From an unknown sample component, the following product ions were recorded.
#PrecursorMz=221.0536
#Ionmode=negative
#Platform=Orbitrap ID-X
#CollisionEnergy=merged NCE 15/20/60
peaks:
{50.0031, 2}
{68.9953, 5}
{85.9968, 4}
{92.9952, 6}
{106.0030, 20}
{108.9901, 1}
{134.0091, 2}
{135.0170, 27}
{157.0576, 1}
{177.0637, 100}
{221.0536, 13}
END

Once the [M-H]- adduct is accounted for, M = 221.0536 + 1.0073 = 222.0609 Da.
Of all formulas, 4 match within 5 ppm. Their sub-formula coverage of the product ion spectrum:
C6H14N4OS2 -0.1 ppm, 2%
C13H12ClF -1.3 ppm, 0%
C11H8F2N2O +1.8 ppm, 5%
C8H9F3N2O2 -3.3 ppm, 100%
C11H8F2N2O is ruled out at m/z 177.0637, a fragment that C8H9F3N2O2 explains as C7H8F3N2-.
Formula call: C8H9F3N2O2 | -3.3 ppm | RDBE 4
Top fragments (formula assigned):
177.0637 C7H8F3N2-, loss of carbon dioxide (CO2)
135.0170 C4H2F3N2-, loss of C4H6O2
68.9953 CF3-, loss of C7H8N2O2
Fragment-to-structure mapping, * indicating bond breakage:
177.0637 *c1cnn(C(C)C)c1C(F)(F)F
135.0170 *c1cnn(*)c1C(F)(F)F
68.9953 *C(F)(F)F
The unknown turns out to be 1-(propan-2-yl)-5-(trifluoromethyl)-1H-pyrazole-4-carboxylic acid; its formula is C8H9F3N2O2 and its SMILES is CC(C)n1ncc(C(=O)O)c1C(F)(F)F.
